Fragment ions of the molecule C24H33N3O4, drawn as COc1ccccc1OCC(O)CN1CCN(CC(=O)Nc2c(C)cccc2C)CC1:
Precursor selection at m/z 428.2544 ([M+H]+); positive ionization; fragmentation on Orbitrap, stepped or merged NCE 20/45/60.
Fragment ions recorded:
- S, above 30% of base peak: 70.065; 97.076; 98.084; 113.107; 155.118; 428.255
- M, 5-30%: 56.049; 58.065; 71.073; 99.092; 101.107; 111.092; 114.115; 122.036; 179.071; 279.171
